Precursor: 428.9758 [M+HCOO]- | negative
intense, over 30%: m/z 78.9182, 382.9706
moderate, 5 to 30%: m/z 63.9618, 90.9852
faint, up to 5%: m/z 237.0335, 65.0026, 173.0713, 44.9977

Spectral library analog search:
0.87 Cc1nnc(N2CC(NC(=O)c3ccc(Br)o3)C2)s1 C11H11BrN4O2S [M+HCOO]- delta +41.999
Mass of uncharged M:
383.9779
Elemental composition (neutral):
C14H13BrN2O4S
Q: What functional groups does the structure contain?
amide, aniline nitrogen, sulfonamide, benzene ring, furan, aryl bromide
Tentative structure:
O=C(Nc1cccc(N2CCCS2(=O)=O)c1)c1ccc(Br)o1
Which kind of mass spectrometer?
Orbitrap ID-X
Which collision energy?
NCE 15/20/60 merged
